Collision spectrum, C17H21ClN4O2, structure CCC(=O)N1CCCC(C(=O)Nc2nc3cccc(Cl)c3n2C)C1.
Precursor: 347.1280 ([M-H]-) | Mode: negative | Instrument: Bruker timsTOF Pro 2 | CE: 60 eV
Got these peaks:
165.010|100%;
180.034|71%;
191.997|13%;
98.061|5%;
144.057|2%
CCS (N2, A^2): 183.8
